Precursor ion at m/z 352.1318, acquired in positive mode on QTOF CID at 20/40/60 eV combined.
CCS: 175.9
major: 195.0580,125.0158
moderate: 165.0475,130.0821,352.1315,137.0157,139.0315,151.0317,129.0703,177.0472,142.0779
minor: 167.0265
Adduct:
[M+H]+
Exercise: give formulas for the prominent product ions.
195.0580 C11H12ClO+; 165.0475 C10H10Cl+; 139.0315 C8H8Cl+; 137.0157 C8H6Cl+; 125.0158 C7H6Cl+
Do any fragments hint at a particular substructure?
125.0158 = chlorobenzyl
Which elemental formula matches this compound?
C18H22ClNO4
Q: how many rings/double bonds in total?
8
Which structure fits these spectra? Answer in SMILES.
O=C(O)C1CCCN(C(=O)C2(c3ccc(Cl)cc3)CCOCC2)C1
Which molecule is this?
1-[4-(4-chlorophenyl)oxane-4-carbonyl]piperidine-3-carboxylic acid
